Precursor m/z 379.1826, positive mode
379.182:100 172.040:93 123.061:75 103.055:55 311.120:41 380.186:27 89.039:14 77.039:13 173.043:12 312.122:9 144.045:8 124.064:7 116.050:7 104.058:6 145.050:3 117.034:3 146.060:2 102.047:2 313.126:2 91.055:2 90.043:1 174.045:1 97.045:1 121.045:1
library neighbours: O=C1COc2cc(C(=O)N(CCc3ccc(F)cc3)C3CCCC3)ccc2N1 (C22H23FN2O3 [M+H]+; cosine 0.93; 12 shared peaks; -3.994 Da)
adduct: [M+H]+
formula: C23H23FN2O2
groups: amide; benzene ring; aryl fluoride
smiles: O=C(c1ccc(-c2cnco2)cc1)N(CCc1ccc(F)cc1)C1CCCC1
instrument: Bruker timsTOF Pro 2
collision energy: stepped 20/40/60 eV
ccs: 195.9
